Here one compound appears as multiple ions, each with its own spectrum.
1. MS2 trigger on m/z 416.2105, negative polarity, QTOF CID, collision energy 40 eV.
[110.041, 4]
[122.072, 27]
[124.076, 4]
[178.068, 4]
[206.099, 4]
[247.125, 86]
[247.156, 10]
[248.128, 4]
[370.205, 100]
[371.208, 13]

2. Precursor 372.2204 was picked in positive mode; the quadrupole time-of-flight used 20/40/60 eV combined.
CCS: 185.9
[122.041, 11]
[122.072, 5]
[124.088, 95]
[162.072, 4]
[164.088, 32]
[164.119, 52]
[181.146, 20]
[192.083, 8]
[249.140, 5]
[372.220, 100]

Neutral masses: 371.2123 from 416.2105 as [M+HCOO]-; 371.2131 from 372.2204 as [M+H]+.
Predicted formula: C20H26FN5O. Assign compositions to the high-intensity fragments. from the [M+H]+ precursor, 249.140 C14H18FN2O+, 192.083 C11H11FNO+, 164.088 C10H11FN+, 122.072 C6H8N3+, 122.041 C7H5FN+. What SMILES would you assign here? C(C)(C)(NC(=O)C1CCN(c2ccccc2F)C1)c1nnc2n1CCCC2. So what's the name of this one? 1-(2-fluorophenyl)-N-(2-{5H,6H,7H,8H-[1,2,4]triazolo[4,3-a]pyridin-3-yl}propan-2-yl)pyrrolidine-3-carboxamide.
